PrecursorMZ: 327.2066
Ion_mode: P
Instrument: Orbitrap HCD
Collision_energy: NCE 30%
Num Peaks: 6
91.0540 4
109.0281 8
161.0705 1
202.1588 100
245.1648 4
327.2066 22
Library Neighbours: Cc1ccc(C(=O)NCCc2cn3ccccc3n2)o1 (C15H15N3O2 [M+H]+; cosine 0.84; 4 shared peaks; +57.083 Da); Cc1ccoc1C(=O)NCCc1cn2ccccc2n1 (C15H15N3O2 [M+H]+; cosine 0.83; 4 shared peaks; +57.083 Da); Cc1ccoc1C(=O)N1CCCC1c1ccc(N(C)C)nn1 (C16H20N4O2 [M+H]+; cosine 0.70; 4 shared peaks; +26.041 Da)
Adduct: [M+H]+
Candidate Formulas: C20H26N2O2 (-0.3 ppm), C11H28FN6O2P (-0.7 ppm), C15H27ClN6 (+2.3 ppm), C13H26N8S (-2.4 ppm), C17H27FN2O3 (-3.8 ppm); 13 CHNOPSFCl formulas within 5 ppm
Formula: C20H26N2O2
Fragments: 245.1648 C15H21N2O+, 202.1588 C14H20N+, 109.0281 C6H5O2+
Diagnostic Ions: 91.0540 = benzyl/tropylium
Smiles: C(CCC)CCc1ccc(C(C)=NNC(=O)c2ccoc2C)cc1
